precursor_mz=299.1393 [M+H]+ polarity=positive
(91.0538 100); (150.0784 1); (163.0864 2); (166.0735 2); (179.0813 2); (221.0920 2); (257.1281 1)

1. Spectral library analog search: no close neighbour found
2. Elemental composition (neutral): C17H18N2O3
3. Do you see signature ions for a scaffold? 91.0538 = benzyl/tropylium
4. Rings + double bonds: 10
5. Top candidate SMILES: CC(=O)Nc1ccc(NC(=O)COCc2ccccc2)cc1
6. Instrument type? Orbitrap ID-X
7. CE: 30% (normalized)
